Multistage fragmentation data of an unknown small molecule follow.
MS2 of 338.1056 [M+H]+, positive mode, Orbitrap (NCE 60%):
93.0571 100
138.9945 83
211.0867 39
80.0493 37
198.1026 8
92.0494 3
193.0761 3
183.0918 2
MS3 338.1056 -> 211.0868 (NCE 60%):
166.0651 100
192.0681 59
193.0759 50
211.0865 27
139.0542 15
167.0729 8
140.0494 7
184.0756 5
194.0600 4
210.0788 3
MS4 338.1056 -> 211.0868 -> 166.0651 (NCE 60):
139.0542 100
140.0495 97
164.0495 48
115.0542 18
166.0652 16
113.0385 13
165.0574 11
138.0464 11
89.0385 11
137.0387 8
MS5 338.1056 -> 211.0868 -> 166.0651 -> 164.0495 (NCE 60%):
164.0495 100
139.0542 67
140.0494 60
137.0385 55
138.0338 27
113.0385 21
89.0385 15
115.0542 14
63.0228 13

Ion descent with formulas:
C19H17ClN3O+ -(C6H6ClN)-> C13H11N2O+ -(CH3NO)-> C12H8N+ -(H2)-> C12H6N+
{"formula": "C19H16ClN3O", "smiles": "O=C(Nc1cccc(NCc2ccncc2)c1)c1ccccc1Cl", "name": "2-chloro-N-{3-[(4-pyridinylmethyl)amino]phenyl}benzamide"}
